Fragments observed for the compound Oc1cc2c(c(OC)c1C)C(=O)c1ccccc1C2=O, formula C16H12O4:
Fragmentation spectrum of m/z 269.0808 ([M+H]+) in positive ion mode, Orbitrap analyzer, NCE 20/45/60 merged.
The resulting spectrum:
TALL (over 30%): 254.057 [C15H10O4+] 269.081 [C16H13O4+]
MEDIUM (5 to 30%): 152.062 180.057 [C13H8O+] 197.060 [C13H9O2+] 208.052 [C14H8O2+] 226.062 [C14H10O3+] 253.050 [C15H9O4+]
SHORT (up to 5%): 105.033 [C7H5O+] 181.064 [C13H9O+] 198.067 [C13H10O2+] 199.039 212.047 [C13H8O3+] 225.055 [C14H9O3+] 236.047 [C15H8O3+] 239.070 [C15H11O3+]
